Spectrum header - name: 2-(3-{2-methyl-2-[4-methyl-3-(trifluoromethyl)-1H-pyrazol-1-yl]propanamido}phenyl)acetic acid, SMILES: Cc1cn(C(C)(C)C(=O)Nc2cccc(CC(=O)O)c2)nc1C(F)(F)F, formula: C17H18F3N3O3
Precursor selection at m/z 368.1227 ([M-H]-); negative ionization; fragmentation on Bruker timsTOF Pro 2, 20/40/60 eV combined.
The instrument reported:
strong (>30%): 149.0331 [C5H4F3N2-] 324.1340 [C16H17F3N3O-]
medium (5-30%): 109.0210 [C5H2FN2-] 129.0270 [C5H3F2N2-] 368.1239 [C17H17F3N3O3-]
weak (<5%): 174.0927 [C11H12NO-]
CCS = 189.3
